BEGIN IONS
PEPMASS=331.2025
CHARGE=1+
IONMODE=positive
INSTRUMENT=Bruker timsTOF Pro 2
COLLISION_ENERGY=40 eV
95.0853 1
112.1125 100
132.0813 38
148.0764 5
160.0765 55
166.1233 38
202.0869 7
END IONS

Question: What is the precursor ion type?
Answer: [M+H]+
Question: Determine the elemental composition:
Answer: C19H26N2O3
Question: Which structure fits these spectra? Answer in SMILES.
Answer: CC(C)(O)C1CCCN1C(=O)CCN1C(=O)CCc2ccccc21
Question: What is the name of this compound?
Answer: 1-{3-[2-(2-hydroxypropan-2-yl)pyrrolidin-1-yl]-3-oxopropyl}-1,2,3,4-tetrahydroquinolin-2-one
